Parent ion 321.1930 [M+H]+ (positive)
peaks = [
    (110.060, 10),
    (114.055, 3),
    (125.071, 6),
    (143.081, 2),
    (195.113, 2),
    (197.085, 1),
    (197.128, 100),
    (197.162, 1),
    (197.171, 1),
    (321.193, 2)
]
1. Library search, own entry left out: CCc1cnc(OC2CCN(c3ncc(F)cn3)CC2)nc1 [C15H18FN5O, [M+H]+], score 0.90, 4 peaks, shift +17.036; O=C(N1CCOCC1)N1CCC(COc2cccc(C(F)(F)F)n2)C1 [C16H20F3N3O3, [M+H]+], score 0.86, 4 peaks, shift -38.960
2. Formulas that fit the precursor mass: C14H29N2O4P (-2.4 ppm), C16H24N4O3 (+2.8 ppm), C14H21FN8 (-5.0 ppm); 8 CHNOPSFCl formulas within 5 ppm
3. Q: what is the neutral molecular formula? C16H24N4O3
4. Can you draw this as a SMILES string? CCc1cnc(OC2CCN(C(=O)N3CCOCC3)CC2)nc1
5. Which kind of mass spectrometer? Orbitrap ID-X
6. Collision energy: NCE 15
